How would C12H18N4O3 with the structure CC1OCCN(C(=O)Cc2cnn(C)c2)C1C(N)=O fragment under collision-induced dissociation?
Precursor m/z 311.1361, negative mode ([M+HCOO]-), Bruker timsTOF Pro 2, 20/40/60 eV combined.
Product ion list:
+, <5%:
81.044 [C4H5N2-], 247.116
++, 5-30%:
113.072 [C5H9N2O-], 121.040 [C6H5N2O-]
+++, >30%:
143.082 [C6H11N2O2-], 265.130 [C12H17N4O3-]
